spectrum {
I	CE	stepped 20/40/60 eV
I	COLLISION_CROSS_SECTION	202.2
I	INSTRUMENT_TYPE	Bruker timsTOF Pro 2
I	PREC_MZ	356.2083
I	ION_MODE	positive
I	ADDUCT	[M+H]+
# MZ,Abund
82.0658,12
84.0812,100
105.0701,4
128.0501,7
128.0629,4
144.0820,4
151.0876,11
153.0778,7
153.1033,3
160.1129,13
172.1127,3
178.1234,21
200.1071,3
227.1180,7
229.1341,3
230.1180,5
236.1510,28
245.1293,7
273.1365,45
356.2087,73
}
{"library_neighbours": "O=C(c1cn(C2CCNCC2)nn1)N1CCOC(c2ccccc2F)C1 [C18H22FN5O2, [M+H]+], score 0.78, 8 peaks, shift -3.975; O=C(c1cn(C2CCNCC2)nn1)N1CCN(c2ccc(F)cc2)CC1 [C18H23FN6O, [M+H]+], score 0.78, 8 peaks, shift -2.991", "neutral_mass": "355.2008", "formula": "C19H25N5O2", "precursor_ion": "C19H26N5O2+", "fragments": "273.1365 C14H17N4O2+; 236.1510 C11H18N5O+; 178.1234 C11H16NO+; 160.1129 C11H14N+; 153.0778 C6H9N4O+; 128.0501 C9H6N+; 84.0812 C5H10N+; 82.0658 C5H8N+", "smiles": "CC1CN(C(=O)c2cn(C3CCNCC3)nn2)CC(c2ccccc2)O1"}
